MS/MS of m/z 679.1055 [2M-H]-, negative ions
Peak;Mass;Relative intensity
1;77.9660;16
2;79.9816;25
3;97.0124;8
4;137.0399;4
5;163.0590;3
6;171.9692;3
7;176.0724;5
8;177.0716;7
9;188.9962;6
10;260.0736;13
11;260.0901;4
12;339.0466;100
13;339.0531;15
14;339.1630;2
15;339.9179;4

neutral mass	340.0551
formula	C14H16N2O4S2
fragments	188.9962 C5H5N2O4S-, 97.0124 C5H5S-, 79.9816 H2NO2S-, 77.9660 NO2S-
smiles	Cc1ccc(C2CCCN2C(=O)c2coc(S(N)(=O)=O)c2)s1
instrument	Bruker timsTOF Pro 2
collision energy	60 eV
ccs	236.9
